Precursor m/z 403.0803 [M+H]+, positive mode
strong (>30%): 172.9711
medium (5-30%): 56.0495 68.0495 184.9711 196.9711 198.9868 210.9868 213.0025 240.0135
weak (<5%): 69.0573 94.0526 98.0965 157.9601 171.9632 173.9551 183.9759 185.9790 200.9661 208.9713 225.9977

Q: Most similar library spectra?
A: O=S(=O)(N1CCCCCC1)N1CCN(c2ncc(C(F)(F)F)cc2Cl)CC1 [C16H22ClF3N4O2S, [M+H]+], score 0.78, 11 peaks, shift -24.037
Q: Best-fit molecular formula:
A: C15H23BrN4O2S
Q: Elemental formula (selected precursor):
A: C15H24BrN4O2S+
Q: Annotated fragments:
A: 184.9711 C6H6BrN2+; 172.9711 C5H6BrN2+; 56.0495 C3H6N+
Q: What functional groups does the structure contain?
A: sulfonamide, pyridine, piperidine, piperazine, aryl bromide
Q: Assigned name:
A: 1-(5-bromopyridin-2-yl)-4-[(4-methylpiperidin-1-yl)sulfonyl]piperazine
Q: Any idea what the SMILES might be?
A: CC1CCN(S(=O)(=O)N2CCN(c3ccc(Br)cn3)CC2)CC1
Q: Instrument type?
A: Orbitrap ID-X
Q: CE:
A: NCE 60%
